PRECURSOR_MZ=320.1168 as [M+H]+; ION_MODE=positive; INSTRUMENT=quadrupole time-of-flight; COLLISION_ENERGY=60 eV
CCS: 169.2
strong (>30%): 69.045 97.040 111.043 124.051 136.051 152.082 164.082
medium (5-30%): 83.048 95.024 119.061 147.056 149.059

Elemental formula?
C16H18ClN3O2
Which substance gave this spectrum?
3-[3-(2-chlorophenoxy)pyrrolidin-1-yl]-1-ethyl-1,2-dihydropyrazin-2-one
Give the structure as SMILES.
CCn1ccnc(N2CCC(Oc3ccccc3Cl)C2)c1=O
